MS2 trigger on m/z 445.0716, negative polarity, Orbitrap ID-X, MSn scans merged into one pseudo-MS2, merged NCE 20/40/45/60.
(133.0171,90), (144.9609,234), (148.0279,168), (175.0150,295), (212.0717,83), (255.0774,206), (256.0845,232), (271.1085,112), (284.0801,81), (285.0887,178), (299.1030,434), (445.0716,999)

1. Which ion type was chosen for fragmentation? [M-H]-
2. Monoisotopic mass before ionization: 446.0800
3. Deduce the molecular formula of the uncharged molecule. C22H20Cl2N2O4
4. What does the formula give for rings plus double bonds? 13
5. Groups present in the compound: amide, imide, methoxy, benzene ring, aryl chloride
6. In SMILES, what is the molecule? COc1ccc(N2C(=O)C3CCCCC3C2=O)cc1NC(=O)c1ccc(Cl)cc1Cl
7. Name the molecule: 2,4-dichloro-N-[5-(1,3-dioxooctahydro-2H-isoindol-2-yl)-2-methoxyphenyl]benzamide
